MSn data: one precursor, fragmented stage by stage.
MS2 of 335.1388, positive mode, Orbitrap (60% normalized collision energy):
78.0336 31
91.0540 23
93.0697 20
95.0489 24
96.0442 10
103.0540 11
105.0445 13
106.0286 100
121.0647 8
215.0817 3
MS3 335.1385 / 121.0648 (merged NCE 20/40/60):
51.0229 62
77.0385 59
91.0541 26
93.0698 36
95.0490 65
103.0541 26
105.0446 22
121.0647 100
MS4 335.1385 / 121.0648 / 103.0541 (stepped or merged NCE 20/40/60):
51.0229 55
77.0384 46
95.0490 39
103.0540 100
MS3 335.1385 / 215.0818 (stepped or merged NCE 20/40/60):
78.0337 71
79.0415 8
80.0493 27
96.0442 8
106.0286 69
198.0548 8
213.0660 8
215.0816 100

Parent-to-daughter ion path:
C20H19N2O3+, minus C12H10N2O2 gives C8H9O+, minus H2O gives C8H7+
C20H19N2O3+, minus C8H8O gives C12H11N2O2+
adduct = [M+H]+
formula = C20H18N2O3
smiles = O=C(Nc1cccc(OCCOc2ccccc2)c1)c1cccnc1
name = N-[3-(2-phenoxyethoxy)phenyl]nicotinamide
